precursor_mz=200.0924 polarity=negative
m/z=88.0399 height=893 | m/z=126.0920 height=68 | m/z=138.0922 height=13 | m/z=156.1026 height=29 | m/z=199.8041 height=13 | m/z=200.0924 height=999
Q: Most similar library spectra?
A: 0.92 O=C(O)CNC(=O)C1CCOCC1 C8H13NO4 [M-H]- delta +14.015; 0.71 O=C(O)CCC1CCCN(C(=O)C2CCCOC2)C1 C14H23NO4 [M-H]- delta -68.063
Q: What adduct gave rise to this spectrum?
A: [M-H]-
Q: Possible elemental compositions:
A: C9H15NO4 (-2.1 ppm), C10H16FNS (+4.6 ppm)
Q: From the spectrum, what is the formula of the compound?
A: C9H15NO4
Q: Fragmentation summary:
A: 126.0920 C7H12NO-; 88.0399 C3H6NO2-
Q: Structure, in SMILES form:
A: CC(NC(=O)C1CCOCC1)C(=O)O
Q: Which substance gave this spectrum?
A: 2-(oxan-4-ylformamido)propanoic acid
Q: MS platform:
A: Orbitrap ID-X
Q: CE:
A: NCE 20
